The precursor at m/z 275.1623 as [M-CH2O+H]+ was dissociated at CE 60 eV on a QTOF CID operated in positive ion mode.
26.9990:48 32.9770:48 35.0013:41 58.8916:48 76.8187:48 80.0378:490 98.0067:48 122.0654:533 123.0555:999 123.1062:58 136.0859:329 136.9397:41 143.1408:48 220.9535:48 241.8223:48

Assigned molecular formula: C14H20N6O2. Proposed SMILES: CCc1cc(C(=O)N2CC(OC)CC2c2nc(C)n[nH]2)[nH]n1.
